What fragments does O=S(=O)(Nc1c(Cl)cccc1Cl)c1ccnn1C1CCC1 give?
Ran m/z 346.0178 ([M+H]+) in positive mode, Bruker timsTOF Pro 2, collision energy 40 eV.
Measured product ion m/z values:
(94.053, 12%) (C5H6N2+) | (121.075, 2%) (C7H9N2+) | (122.084, 4%) (C7H10N2+) | (130.991, 16%) (C3H3N2O2S+) | (160.980, 100%) | (173.988, 8%)
CCS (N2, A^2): 168.6
